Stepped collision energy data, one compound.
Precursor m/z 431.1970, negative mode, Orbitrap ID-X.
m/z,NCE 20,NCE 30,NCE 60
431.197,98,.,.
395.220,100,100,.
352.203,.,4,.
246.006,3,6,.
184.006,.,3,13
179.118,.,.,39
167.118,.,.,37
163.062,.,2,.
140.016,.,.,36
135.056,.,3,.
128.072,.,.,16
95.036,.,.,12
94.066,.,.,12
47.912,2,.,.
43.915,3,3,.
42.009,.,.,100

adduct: [M+Cl]-
fragments: 395.220 C21H27N6O2-; 179.118 C10H15N2O-; 167.118 C9H15N2O-; 95.036 C3H3N4-; 94.066 C6H8N-
formula: C21H28N6O2
smiles: O=C(NC1CCN(C(=O)CCc2ccccc2)CC1)C1CCc2nnnn2CC1
